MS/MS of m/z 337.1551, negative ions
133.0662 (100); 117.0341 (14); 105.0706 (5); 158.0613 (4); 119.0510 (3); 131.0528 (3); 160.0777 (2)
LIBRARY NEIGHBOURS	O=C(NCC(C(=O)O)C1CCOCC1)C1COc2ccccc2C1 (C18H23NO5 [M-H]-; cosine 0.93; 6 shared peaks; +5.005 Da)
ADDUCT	[M-H]-
CANDIDATE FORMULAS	C20H22N2O3 (-2.0 ppm), C13H19FN8O2 (+2.6 ppm), C17H32Cl2S (+6.5 ppm), C14H28FN2O2PS (+9.1 ppm); 45 CHNOPSFCl formulas within 10 ppm
FORMULA	C20H22N2O3
GROUPS	amide; benzene ring
SMILES	c1cc(CNC(=O)C2COc3ccccc3C2)cc(C(=O)NCC)c1
INSTRUMENT	Bruker timsTOF Pro 2
COLLISION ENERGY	60 eV
CCS	186.6
